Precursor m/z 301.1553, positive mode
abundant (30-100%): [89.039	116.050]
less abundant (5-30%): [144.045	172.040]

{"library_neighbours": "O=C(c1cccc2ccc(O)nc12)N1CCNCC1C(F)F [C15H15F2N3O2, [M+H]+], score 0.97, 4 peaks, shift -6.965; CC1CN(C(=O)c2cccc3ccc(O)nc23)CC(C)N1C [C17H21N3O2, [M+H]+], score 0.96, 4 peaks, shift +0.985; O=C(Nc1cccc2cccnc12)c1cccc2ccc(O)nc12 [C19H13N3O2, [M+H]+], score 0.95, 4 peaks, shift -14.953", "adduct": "[M+H]+", "formula": "C17H20N2O3", "fragments": "172.040 C10H6NO2+, 144.045 C9H6NO+, 116.050 C8H6N+", "smiles": "O(C)CC1(C)CCN(C(=O)c2cccc3ccc(O)nc23)C1", "instrument": "Bruker timsTOF Pro 2", "collision_energy": "60 eV", "ccs": "169.6"}
